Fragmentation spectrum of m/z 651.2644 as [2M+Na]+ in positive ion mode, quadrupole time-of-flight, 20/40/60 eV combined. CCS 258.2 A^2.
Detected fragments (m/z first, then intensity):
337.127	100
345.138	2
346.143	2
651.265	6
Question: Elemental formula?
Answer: C16H18N4O3
Question: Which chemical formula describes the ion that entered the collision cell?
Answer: C32H36N8NaO6+
Question: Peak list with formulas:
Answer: 337.127 C16H18N4NaO3+
